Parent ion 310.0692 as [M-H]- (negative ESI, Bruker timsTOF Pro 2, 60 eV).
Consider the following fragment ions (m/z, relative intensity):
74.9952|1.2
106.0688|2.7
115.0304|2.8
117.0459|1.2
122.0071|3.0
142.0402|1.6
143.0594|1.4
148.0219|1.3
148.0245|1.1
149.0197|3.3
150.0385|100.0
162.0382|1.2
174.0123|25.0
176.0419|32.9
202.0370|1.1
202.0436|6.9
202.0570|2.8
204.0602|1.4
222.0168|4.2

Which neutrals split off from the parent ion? C4H8O2 (C4H8O2) to 222.0168. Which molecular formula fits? C13H17N3O2S2. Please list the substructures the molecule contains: alcohol; aniline nitrogen; thioether; thiophene; pyrimidine. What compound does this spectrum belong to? 3-({3-amino-8-thia-4,6-diazatricyclo[7.4.0.0,2,7]trideca-1(9),2,4,6-tetraen-5-yl}sulfanyl)propane-1,2-diol. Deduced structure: Nc1nc(SCC(O)CO)nc2sc3c(c12)CCCC3.
